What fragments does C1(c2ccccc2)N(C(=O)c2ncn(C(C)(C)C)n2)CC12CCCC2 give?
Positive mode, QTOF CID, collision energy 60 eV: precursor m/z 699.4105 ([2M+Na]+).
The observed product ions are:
147.0286:222[C4H4N4NaO+] 203.0912:166[C8H12N4NaO+] 305.1380:475[C16H18N4NaO+] 361.2004:999[C20H26N4NaO+]
